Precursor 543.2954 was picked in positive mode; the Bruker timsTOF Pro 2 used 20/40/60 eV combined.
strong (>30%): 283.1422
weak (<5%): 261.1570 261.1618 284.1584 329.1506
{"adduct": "[2M+Na]+", "formula": "C15H20N2O2", "fragments": "283.1422 C15H20N2NaO2+"}
